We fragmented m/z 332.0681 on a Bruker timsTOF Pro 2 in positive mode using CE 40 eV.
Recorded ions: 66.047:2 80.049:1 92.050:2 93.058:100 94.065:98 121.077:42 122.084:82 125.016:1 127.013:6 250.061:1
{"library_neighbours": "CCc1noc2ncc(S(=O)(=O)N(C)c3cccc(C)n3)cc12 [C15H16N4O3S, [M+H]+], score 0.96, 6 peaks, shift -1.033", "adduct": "[M+H]+", "candidate_formulas": "C11H6F5N7 (+1.0 ppm), C10H13F4N3O3S (-1.7 ppm), C13H12F3N3O2S (+1.8 ppm); 84 CHNOPSFCl formulas within 10 ppm", "formula": "C13H12F3N3O2S", "smiles": "Cc1cccc(N(C)S(=O)(=O)c2ccc(C(F)(F)F)nc2)n1"}
